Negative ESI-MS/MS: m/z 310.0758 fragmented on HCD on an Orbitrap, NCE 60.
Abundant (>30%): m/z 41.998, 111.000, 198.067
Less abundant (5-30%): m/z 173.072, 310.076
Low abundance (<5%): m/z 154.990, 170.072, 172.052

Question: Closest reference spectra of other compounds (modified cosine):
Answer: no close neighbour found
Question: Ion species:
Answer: [M-H]-
Question: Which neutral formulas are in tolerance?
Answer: C17H14ClN3O (+1.7 ppm), C16H14N3O2P (+2.3 ppm), C11H18FNO6S (-2.6 ppm); 27 CHNOPSFCl formulas within 5 ppm
Question: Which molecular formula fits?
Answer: C17H14ClN3O
Question: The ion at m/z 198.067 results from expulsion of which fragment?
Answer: C6H5Cl
Question: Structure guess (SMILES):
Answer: Cc1nc2ccc(NC(=O)c3ccc(Cl)cc3)cc2nc1C
